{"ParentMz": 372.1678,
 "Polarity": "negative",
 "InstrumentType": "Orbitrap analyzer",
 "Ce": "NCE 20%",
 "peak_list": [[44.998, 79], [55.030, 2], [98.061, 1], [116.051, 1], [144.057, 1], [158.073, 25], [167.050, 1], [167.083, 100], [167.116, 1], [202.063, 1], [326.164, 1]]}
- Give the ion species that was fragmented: [M+HCOO]-
- What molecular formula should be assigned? C17H21N5O2
- Top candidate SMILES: CNC(=O)C1CCCCN1C(=O)Cn1cnc(-c2ccccc2)n1
